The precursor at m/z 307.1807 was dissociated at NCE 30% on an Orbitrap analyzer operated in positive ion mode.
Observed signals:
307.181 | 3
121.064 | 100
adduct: [M]+
formula: C20H23N2O+
smiles: COc1cccc(C[n+]2cn(Cc3ccccc3)c(C)c2C)c1
name: Lepidiline C
